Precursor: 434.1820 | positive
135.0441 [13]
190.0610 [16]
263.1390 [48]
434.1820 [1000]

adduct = [M+H]+
formula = C23H23N5O4
fragments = 263.1390 C14H19N2O3+
smiles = O=C(NCc1ccc2c(c1)OCO2)C1CCCN(C(=O)c2cc(-c3ccncc3)n[nH]2)C1
name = N-[(2H-1,3-BENZODIOXOL-5-YL)METHYL]-1-[5-(PYRIDIN-4-YL)-1H-PYRAZOLE-3-CARBONYL]PIPERIDINE-3-CARBOXAMIDE
instrument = Orbitrap ID-X
collision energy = NCE 20%
